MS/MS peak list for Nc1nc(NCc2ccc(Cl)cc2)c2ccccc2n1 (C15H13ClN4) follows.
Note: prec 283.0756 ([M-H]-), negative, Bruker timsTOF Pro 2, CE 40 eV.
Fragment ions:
above 30% of base peak: 117.046,142.042
5-30%: 111.001,115.030,144.057,157.052,165.023,241.053
below 5%: 135.996
Ion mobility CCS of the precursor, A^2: 167.5
